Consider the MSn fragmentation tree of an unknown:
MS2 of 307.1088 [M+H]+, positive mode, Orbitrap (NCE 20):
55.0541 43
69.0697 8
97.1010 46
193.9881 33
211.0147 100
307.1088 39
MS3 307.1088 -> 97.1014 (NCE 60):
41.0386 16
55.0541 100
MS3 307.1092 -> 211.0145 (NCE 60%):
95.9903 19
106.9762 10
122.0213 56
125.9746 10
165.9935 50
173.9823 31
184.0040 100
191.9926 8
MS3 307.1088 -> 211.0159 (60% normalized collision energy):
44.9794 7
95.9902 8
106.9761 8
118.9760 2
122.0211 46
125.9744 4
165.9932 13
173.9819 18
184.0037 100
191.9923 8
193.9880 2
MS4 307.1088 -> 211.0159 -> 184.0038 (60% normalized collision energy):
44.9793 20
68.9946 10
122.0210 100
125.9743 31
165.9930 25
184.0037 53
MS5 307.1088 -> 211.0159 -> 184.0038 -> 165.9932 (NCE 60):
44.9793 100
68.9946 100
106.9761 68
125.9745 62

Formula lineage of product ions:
C13H18F3N2OS+ -(C6H5F3N2OS)-> C7H13+
C13H18F3N2OS+ -(C7H12)-> C6H6F3N2OS+ -(CHN)-> C5H5F3NOS+ -(H2O)-> C5H3F3NS+
Formula: C13H17F3N2OS
Smiles: CCC1(CNC(=O)Cc2nc(C(F)(F)F)cs2)CCC1
